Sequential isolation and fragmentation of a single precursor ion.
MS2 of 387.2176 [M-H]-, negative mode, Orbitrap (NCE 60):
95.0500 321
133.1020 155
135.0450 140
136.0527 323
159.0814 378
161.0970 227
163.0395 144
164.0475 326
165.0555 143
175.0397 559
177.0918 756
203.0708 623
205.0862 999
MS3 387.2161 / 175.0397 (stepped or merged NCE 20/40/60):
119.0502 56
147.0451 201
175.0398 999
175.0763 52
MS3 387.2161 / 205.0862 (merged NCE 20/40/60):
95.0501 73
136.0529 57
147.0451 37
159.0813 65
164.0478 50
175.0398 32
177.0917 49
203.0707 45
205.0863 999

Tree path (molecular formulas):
C23H31O5-, minus C11H18O2 gives C12H13O3-
Q: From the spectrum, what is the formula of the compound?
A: C23H32O5
Q: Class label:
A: Organooxygen compounds / Carbonyl compounds
Q: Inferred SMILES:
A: CC(=CCc1c(O)cc(C)c(C=O)c1O)C(O)CC1(C)C(C)CCC(=O)C1C
